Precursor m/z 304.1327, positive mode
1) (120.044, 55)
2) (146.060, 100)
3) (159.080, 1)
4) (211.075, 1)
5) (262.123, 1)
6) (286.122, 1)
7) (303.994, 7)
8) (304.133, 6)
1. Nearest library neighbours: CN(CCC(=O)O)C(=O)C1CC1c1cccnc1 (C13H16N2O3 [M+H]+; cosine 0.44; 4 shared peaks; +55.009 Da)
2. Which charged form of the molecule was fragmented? [M+H]+
3. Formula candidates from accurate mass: C20H17NO2 (-1.7 ppm), C15H17F4NO (+2.6 ppm), C14H23Cl2N3 (-4.9 ppm); 20 CHNOPSFCl formulas within 5 ppm
4. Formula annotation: C20H17NO2
5. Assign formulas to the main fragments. 146.060 C9H8NO+
6. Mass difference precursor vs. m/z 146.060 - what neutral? C11H10O
7. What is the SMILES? COc1ccc2ccccc2c1C=Nc1cccc(C(C)=O)c1
8. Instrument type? Orbitrap ID-X
9. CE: 20% (normalized)
